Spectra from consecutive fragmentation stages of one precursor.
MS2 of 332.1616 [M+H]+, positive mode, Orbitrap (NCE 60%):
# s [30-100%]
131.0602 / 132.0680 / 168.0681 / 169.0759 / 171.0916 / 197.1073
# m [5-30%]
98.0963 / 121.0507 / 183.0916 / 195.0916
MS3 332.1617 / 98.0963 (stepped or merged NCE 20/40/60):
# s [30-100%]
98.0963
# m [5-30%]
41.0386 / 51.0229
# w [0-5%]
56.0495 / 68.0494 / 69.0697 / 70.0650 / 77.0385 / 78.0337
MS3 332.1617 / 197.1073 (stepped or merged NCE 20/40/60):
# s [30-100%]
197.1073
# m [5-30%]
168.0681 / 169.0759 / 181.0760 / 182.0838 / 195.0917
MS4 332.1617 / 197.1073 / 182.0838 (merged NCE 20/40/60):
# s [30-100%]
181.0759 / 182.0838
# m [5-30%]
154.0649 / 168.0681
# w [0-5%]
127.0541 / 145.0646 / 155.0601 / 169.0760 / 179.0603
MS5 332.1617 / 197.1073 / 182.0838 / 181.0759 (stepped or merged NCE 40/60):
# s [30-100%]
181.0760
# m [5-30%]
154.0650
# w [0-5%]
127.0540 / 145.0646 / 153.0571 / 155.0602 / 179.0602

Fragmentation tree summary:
C18H18N7+, minus C5H5N5 gives C13H13N2+, minus CH3 gives C12H10N2+, minus H gives C12H9N2+
Elemental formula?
C18H17N7
What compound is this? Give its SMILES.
c1cnc2nc(C3CCN(c4ccc5nncn5n4)CC3)ccc2c1
State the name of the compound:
2-(1-{[1,2,4]triazolo[4,3-b]pyridazin-6-yl}piperidin-4-yl)-1,8-naphthyridine
